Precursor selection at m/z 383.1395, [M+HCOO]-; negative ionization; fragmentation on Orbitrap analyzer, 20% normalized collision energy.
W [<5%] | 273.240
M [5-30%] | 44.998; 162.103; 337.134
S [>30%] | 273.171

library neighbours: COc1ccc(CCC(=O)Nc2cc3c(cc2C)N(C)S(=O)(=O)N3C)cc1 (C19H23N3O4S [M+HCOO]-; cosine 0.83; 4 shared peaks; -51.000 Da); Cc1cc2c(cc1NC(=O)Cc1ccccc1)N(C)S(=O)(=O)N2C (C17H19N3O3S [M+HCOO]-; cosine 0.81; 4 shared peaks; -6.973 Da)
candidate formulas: C9H21F3N4O6 (-0.1 ppm), C15H22N4O3S (+0.1 ppm), C15H19F5N2O (-1.4 ppm), C17H23ClN2O3 (+4.7 ppm), C12H20F6N2O2 (-4.7 ppm); 24 CHNOPSFCl formulas within 5 ppm
formula: C15H22N4O3S
fragments: 337.134 C15H21N4O3S-; 273.171 C15H21N4O-; 162.103 C9H12N3-
neutral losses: CH2O2 (formic acid from the adduct) to 337.134
rdbe: 7
groups: aniline nitrogen, sulfonamide, urea, benzene ring
smiles: C1(NC(=O)Nc2cc3c(cc2C)N(C)S(=O)(=O)N3C)CCCC1
